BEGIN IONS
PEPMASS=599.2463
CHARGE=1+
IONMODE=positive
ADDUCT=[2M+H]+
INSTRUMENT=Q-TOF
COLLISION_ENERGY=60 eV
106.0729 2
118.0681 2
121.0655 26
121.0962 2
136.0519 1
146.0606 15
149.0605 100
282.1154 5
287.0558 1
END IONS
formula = C14H21NO4S
precursor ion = C28H43N2O8S2+
fragments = 149.0605 C9H9O2+; 146.0606 C9H8NO+; 121.0655 C8H9O+
smiles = Cc1cc(CNS(=O)(=O)CC(C)(C)C)ccc1C(=O)O
